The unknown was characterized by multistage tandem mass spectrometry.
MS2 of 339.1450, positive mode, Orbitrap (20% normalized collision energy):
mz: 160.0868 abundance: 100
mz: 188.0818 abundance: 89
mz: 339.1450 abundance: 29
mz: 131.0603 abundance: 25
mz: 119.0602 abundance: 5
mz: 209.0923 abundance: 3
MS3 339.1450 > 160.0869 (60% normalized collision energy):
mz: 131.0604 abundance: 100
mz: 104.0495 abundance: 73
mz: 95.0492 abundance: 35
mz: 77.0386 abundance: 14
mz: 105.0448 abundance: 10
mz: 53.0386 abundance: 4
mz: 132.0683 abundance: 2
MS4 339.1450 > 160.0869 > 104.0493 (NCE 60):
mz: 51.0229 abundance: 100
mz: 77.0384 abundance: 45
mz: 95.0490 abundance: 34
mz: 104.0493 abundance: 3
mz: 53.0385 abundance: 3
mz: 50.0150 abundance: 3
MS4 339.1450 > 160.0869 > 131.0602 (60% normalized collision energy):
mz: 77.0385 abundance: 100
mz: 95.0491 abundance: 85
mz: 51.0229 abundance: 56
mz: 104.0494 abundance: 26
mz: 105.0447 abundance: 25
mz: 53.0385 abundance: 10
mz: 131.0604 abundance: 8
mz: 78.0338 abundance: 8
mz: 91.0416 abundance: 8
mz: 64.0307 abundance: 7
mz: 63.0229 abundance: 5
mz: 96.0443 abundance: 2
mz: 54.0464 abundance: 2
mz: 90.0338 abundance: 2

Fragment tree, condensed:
C18H19N4O3+ -(C9H9NO3)-> C9H10N3+ -(C2H4N2)-> C7H6N+
C18H19N4O3+ -(C9H9NO3)-> C9H10N3+ -(CH3N)-> C8H7N2+
ADDUCT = [M+H]+
FORMULA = C18H18N4O3
NAME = methyl 2-({[(1H-benzimidazol-1-ylmethyl)amino]acetyl}amino)benzoate
SMILES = COC(=O)c1ccccc1NC(=O)CNCn1cnc2ccccc21
